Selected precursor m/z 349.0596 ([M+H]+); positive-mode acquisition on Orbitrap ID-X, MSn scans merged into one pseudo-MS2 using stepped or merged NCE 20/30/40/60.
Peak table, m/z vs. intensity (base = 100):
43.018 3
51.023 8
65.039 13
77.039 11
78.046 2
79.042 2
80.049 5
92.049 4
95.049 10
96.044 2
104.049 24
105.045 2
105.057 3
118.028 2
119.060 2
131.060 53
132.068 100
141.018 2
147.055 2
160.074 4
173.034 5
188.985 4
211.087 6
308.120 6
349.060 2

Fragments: 77.039 C6H5+, 65.039 C5H5+, 51.023 C4H3+
Diagnostic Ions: 77.039 = phenyl
Formula: C14H12N4O5S
Smiles: Cc1oc(C(=O)O)cc1S(=O)(=O)Nc1ccccc1-n1ccnn1
